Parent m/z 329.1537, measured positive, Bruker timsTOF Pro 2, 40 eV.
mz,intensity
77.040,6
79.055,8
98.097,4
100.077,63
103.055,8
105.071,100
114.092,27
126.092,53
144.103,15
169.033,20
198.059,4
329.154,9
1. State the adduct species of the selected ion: [M+H]+
2. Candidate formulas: C15H30ClFS2 (+0.8 ppm), C10H19F3N6O3 (-2.0 ppm), C15H24N2O4S (+2.3 ppm), C8H19ClF2N10 (+4.1 ppm), C16H17FN6O (+5.0 ppm); 50 CHNOPSFCl formulas within 10 ppm
3. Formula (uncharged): C15H24N2O4S
4. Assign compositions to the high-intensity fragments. 126.092 C7H12NO+, 105.071 C8H9+, 100.077 C5H10NO+
5. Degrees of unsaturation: 5
6. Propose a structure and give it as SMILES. CCc1ccccc1S(=O)(=O)NCC(O)CN1CCOCC1
